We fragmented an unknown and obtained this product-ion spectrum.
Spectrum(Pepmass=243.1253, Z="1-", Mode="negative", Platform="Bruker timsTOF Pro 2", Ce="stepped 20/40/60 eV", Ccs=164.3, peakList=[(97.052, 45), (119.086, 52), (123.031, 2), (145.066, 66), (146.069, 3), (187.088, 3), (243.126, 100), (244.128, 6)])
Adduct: [M-H]-
Formula: C13H16N4O
Groups: amide; benzene ring
Smiles: Cc1cc(C)cc(CC(=O)Nc2nncn2C)c1
